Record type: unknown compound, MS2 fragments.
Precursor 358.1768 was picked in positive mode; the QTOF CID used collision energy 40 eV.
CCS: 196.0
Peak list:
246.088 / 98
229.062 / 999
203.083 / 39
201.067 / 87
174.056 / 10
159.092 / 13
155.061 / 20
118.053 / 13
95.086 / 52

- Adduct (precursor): [M+H]+
- exact_mass_neutral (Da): 357.1689
- Give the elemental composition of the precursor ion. C19H24N3O4+
- Major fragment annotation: 246.088 C12H12N3O3+; 229.062 C12H9N2O3+; 203.083 C11H11N2O2+; 201.067 C11H9N2O2+; 95.086 C7H11+
- Write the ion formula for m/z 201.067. C11H9N2O2+
- Precursor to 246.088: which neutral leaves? C7H12O
- Suggest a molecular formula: C19H23N3O4
- Index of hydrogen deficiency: 10
- Structural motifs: carboxylic acid; amide; alcohol; benzene ring; pyrazole
- Resolved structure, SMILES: c1cc(C(=O)NCC2CCCCC2O)ccc1-n1ncc(C(=O)O)c1C
